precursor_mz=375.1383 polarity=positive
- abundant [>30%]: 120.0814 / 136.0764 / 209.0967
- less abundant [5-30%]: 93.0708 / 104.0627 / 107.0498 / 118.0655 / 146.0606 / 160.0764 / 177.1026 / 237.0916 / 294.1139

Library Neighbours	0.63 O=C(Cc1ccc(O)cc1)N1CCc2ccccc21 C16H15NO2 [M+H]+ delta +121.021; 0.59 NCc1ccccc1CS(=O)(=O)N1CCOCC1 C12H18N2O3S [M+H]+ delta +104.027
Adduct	[M+H]+
Neutral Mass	374.1300
Formula	C19H22N2O4S
Smiles	C(=O)(CNC(=O)Cc1ccc(O)cc1)NCc1ccc(CS(C)=O)cc1
Instrument	Bruker timsTOF Pro 2
Collision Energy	40 eV
Ccs	185.4
